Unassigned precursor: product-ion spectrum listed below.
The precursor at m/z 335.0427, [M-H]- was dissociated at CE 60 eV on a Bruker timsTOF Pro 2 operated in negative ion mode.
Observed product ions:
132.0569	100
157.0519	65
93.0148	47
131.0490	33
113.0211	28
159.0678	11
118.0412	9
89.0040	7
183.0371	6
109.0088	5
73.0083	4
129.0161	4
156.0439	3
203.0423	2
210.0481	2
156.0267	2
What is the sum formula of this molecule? C14H10F2N4O2S. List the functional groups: aniline nitrogen; sulfonamide; benzene ring; pyridine; pyrazole; aryl fluoride. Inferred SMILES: O=S(=O)(Nc1cccnc1-n1cccn1)c1cc(F)ccc1F.
